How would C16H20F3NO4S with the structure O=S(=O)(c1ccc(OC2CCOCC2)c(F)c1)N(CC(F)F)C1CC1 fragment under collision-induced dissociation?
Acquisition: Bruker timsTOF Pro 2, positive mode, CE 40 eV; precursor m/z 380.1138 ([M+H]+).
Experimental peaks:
#m/z (Th);Height (%);annotation
67.0553;2;C5H7+
83.0296;16;C5H4F+
85.0654;16;C5H9O+
109.0295;5;
111.0249;77;
120.0625;21;C5H8F2N+
127.0196;47;
129.0351;4;
139.0312;36;
158.9920;9;
174.9869;100;
CCS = 184.2
